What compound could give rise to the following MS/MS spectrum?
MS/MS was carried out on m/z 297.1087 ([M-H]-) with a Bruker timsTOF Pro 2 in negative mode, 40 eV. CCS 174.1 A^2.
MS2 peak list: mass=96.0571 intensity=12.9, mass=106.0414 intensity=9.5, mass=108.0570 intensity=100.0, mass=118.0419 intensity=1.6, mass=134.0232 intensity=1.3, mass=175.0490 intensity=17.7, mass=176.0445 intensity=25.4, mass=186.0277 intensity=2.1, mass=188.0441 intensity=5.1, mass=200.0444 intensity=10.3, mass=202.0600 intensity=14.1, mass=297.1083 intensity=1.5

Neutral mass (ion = [M-H]-): 297.1087 + 1.0073 = 298.1160 Da.
35 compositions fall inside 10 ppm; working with C12H13F3N6 (+2.0 ppm; RDBE 8).
Observed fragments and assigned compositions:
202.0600 C8H7F3N3-, loss of C4H5N3
176.0445 C6H5F3N3-, loss of C6H7N3
175.0490 C7H6F3N2-, loss of C5H6N4
108.0570 C5H6N3-, loss of C7H6F3N3
96.0571 C4H6N3-, loss of C8H6F3N3
Explained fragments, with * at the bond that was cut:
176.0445 *N(*)c1nc(C)cc(C(F)(F)F)n1
96.0571 *C(*)c1n[nH]c(C)n1
Verdict: Cc1cc(C(F)(F)F)nc(N2CC(c3n[nH]c(C)n3)C2)n1 (formula C12H13F3N6).
